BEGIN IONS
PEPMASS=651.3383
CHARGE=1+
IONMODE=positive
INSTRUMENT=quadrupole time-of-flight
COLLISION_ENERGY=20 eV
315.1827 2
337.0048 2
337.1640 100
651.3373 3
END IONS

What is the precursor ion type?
[2M+Na]+
Neutral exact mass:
314.1743
Which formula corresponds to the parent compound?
C17H22N4O2
Write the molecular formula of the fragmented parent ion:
C34H44N8NaO4+
Assign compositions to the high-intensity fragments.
337.1640 C17H22N4NaO2+
